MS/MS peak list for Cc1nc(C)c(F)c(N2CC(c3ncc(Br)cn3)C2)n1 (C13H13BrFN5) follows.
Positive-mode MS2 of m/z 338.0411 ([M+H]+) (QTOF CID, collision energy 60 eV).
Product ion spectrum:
- big peaks, 30-100%: 113.052 / 154.078
- mid-size peaks, 5-30%: 72.025 / 86.041 / 93.045 / 118.053 / 127.068
- small peaks, 0-5%: 91.042 / 125.052 / 126.059 / 184.972 / 196.972
CCS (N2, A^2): 171.0
